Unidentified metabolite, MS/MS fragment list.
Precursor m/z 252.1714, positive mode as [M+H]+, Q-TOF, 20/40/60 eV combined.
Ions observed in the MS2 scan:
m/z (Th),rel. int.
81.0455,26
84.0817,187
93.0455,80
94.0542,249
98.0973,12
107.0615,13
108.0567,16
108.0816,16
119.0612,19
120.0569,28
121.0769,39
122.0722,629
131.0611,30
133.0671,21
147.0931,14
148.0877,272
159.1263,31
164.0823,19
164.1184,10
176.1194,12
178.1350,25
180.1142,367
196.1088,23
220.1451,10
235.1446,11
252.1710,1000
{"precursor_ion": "C13H22N3O2+", "formula": "C13H21N3O2", "groups": "methoxy; tertiary amine; morpholine; pyrimidine", "smiles": "C1N(Cc2ncccn2)CC(COC)OC1(C)C"}
